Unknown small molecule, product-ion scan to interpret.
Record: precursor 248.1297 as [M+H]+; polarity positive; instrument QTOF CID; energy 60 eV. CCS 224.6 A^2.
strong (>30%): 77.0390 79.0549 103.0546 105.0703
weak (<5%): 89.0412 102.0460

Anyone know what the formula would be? C14H17NO3
Substructure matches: carboxylic acid, amide, benzene ring
Assigned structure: c1c(C)cc(C)cc1C(=O)N(CC=C)CC(=O)O
